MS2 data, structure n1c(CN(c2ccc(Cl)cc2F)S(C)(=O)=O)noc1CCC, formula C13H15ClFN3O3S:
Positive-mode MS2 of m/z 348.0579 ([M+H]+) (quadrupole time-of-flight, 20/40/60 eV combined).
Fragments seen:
strong (>30%): 156.002 [C7H4ClFN+] 157.009 269.073
medium (5-30%): 235.995 [C8H8ClFNO2S+]
weak (<5%): 71.049 111.000 [C6H4Cl+] 128.991 [C6H3ClF+] 135.995 [C7H3ClN+] 164.002 164.062 190.042 191.048 198.023 [C8H6ClFN3+] 199.030 348.058 [C13H16ClFN3O3S+]
